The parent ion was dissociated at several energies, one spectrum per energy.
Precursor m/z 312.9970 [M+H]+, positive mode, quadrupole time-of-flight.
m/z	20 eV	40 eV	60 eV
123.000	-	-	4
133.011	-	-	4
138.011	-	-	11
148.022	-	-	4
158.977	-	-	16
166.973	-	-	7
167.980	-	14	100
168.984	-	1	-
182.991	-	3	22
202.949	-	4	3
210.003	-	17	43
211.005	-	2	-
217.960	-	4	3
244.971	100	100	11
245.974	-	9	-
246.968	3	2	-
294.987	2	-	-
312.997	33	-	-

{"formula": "C13H10Cl2N2OS", "smiles": "O=C(Nc1nc(-c2cc(Cl)ccc2Cl)cs1)C1CC1", "name": "N-[4-(2,5-dichlorophenyl)-1,3-thiazol-2-yl]cyclopropanecarboxamide"}
